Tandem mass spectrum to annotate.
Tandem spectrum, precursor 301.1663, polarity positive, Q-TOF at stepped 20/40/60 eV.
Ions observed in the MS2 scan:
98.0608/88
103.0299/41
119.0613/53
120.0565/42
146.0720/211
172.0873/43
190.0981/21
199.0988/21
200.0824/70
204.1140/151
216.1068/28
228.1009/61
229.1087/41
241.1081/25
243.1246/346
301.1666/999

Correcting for [M+H]+, the parent compound comes out at 301.1663 - 1.0073 = 300.1590 Da.
26 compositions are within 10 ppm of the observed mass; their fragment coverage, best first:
C16H20N4O2 +1.3 ppm, 98%
C9H17FN10O +6.5 ppm, 98%
C14H19F3N4 +9.5 ppm, 93%
C14H25N2O3P -4.2 ppm, 79%
C11H20F4N4O +5.7 ppm, 65%
Parsimony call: C16H20N4O2 (+1.3 ppm, RDBE 9) beats C9H17FN10O, which covers the fragments equally but needs more heteroatom kinds.
How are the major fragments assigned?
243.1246 C13H15N4O+, loss of C3H6O
200.0824 C11H10N3O+, loss of C5H11NO
172.0873 C10H10N3+, loss of C6H11NO2
146.0720 C8H8N3+, loss of C8H13NO2
119.0613 C7H7N2+, loss of C9H14N2O2
103.0299 C6H3N2+, loss of C10H18N2O2
98.0608 C5H8NO+, loss of C11H13N3O
The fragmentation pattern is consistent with CCc1cc(=O)[nH]c(-c2ccc(N3CCOCC3C)nc2)n1, formula C16H20N4O2.
Chiral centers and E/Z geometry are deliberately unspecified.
